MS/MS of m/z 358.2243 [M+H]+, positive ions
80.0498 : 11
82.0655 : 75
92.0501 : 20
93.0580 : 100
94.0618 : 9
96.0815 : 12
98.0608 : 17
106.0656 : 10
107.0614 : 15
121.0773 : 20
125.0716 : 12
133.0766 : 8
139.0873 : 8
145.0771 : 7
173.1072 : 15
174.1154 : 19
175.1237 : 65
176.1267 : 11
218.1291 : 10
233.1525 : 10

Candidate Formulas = C14H30F3N5S (-1.1 ppm), C19H27N5O2 (+1.5 ppm), C13H29F2N5O4 (-4.9 ppm), C16H31N5O2S (-7.9 ppm), C12H32N5O5P (+8.2 ppm); 30 CHNOPSFCl formulas within 10 ppm
Formula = C19H27N5O2
Precursor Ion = C19H28N5O2+
Fragments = 175.1237 C11H15N2+; 93.0580 C6H7N+; 82.0655 C5H8N+
Groups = amide; tertiary amine; pyridine; piperidine; pyrazole
Smiles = Cc1nn(C)c(C)c1OCC(=O)NC1CCN(Cc2ccncc2)CC1
Instrument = Bruker timsTOF Pro 2
Collision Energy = 40 eV
Ccs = 194.8
